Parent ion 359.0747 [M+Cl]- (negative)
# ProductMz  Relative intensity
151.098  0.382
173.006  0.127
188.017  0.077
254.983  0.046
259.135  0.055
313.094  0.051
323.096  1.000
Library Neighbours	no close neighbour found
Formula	C14H17FN4O2S
Smiles	Cc1nc(C2CCCN2S(=O)(=O)Cc2cccc(F)c2)n[nH]1
Name	3-{1-[(3-FLUOROPHENYL)METHANESULFONYL]PYRROLIDIN-2-YL}-5-METHYL-4H-1,2,4-TRIAZOLE
Instrument	Orbitrap ID-X
Collision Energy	20% (normalized)
